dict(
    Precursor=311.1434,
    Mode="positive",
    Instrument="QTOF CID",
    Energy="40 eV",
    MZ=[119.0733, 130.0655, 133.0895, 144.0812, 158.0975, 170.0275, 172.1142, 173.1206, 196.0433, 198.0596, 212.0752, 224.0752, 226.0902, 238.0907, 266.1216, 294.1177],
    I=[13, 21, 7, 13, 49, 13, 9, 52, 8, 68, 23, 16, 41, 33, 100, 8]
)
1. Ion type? [M+H]+
2. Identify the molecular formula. C15H22N2O3S
3. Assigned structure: O=S(=O)(CC)c1ccc(N2CC(C(N)=O)CCC2C)cc1
